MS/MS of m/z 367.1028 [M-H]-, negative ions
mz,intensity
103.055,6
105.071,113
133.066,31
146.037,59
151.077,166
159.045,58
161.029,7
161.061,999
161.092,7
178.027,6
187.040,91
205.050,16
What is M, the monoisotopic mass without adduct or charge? 368.1107. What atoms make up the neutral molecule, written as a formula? C17H20O9. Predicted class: Carbohydrates and carbohydrate conjugates. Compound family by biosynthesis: Shikimates and Phenylpropanoids; Coumarins; Simple coumarins. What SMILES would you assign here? O=C(O)CCc1cc2ccoc2cc1OC1OC(CO)C(O)C(O)C1O. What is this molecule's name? Cnidioside A. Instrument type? Orbitrap ID-X. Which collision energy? NCE 60%.
